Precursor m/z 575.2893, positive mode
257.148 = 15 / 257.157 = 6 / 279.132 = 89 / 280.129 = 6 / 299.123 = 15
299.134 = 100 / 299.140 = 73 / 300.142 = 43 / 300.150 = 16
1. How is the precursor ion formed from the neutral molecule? [2M+Na]+
2. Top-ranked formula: C13H17FN6
3. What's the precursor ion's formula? C26H34F2N12Na+
4. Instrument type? Bruker timsTOF Pro 2
5. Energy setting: 40 eV
6. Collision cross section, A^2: 246.6
